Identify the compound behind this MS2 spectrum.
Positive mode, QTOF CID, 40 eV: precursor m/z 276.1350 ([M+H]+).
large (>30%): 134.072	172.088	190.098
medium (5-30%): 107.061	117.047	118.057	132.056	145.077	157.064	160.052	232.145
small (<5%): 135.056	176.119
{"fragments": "190.098 C10H12N3O+; 172.088 C10H10N3+; 134.072 C7H8N3+", "formula": "C14H17N3O3", "groups": "carboxylic acid; amide; benzene ring; pyrazole", "smiles": "CC(C(=O)O)C(=O)Nc1ccc2cn(C(C)C)nc2c1", "name": "2-methyl-2-{[2-(propan-2-yl)-2H-indazol-6-yl]carbamoyl}acetic acid"}
